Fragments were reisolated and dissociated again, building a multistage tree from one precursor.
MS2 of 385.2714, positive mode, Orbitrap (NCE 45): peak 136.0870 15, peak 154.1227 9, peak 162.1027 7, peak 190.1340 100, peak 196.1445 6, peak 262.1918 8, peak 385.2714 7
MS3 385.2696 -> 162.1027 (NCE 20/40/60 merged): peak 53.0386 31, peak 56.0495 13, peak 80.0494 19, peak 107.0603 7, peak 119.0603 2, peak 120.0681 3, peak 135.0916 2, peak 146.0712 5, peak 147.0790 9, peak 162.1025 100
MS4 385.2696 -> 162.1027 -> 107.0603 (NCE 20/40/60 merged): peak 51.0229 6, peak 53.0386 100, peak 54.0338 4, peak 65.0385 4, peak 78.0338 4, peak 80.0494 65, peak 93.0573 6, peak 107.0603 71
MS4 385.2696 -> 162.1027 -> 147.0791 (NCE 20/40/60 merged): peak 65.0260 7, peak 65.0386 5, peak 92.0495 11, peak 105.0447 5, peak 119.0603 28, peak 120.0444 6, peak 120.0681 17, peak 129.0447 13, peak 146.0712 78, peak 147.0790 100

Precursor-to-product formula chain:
C21H33N6O+ -(C12H21N3O)-> C9H12N3+ -(C3H5N)-> C6H7N2+
C21H33N6O+ -(C12H21N3O)-> C9H12N3+ -(CH3)-> C8H9N3+
adduct: [M+H]+
formula: C21H32N6O
smiles: C(OC)c1cc(NC2CCCN(c3cc(CC)ncn3)C2)nc(C(C)(C)C)n1
